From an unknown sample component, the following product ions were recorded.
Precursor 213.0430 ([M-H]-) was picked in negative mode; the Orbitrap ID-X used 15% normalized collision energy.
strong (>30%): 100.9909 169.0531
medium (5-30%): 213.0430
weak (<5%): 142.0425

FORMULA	C9H11ClN2O2
GROUPS	carboxylic acid, pyrazole, aryl chloride
SMILES	O=C(O)c1c(Cl)cnn1C1CCCC1
